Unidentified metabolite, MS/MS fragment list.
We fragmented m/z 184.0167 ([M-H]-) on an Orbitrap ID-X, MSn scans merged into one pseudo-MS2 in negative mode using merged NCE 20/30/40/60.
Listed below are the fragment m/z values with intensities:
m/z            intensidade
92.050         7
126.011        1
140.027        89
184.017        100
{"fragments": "140.027 C7H7ClN-, 92.050 C6H6N-", "neutral_losses": "CO2 (carbon dioxide) to 140.027", "formula": "C8H8ClNO2", "rdbe": "5", "smiles": "O=C(O)CNc1ccc(Cl)cc1"}
